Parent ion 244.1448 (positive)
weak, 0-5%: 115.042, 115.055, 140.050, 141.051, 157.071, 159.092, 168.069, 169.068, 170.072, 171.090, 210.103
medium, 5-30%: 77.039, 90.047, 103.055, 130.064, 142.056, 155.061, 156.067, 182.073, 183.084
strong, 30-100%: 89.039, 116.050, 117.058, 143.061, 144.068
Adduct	[M+H]+
Formula	C14H17N3O
Smiles	Cc1ccc2ncnc(NC3(C(C)O)CC3)c2c1
Instrument	Bruker timsTOF Pro 2
Collision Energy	60 eV
Ccs	159.1
